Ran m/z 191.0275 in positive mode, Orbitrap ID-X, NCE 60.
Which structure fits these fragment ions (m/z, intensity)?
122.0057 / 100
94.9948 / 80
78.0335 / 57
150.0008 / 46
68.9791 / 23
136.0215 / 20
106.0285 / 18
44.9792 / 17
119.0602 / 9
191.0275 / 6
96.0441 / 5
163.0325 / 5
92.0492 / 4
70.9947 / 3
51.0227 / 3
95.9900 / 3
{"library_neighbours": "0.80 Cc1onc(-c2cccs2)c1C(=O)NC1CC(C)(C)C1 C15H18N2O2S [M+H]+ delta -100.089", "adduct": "[M+H-H2O]+", "neutral_mass": "208.0306", "candidate_formulas": "C7H2F2N6 (-0.5 ppm), C9H8N2O2S (+0.7 ppm), C8H10ClFO3 (+2.6 ppm), C6H9FN2O3S (-4.8 ppm); 6 CHNOPSFCl formulas within 5 ppm", "formula": "C9H8N2O2S", "rdbe": "7", "smiles": "Cc1nc(-c2c[nH]cc2C(=O)O)cs1", "name": "4-(2-methyl-1,3-thiazol-4-yl)-1H-pyrrole-3-carboxylic acid"}
